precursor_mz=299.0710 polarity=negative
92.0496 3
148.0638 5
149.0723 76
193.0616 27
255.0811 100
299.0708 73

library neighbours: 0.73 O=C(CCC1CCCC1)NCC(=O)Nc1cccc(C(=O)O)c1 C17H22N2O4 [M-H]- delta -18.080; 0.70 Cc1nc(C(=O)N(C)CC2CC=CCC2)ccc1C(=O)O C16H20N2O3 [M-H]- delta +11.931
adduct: [M-H]-
candidate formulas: C8H12F4N6S (+0.8 ppm), C12H16N2O5S (+0.9 ppm), C8H18ClN4O4P (+9.5 ppm), C12H17ClN4OS (-9.6 ppm); 59 CHNOPSFCl formulas within 10 ppm
formula: C12H16N2O5S
fragments: 255.0811 C11H15N2O3S-, 193.0616 C9H9N2O3-, 149.0723 C8H9N2O-, 148.0638 C8H8N2O-
groups: carboxylic acid, amide, aniline nitrogen, sulfonamide, benzene ring
smiles: O=S(=O)(CCC)Nc1ccccc1C(=O)NCC(=O)O
instrument: Bruker timsTOF Pro 2
collision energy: 20 eV
ccs: 173.9
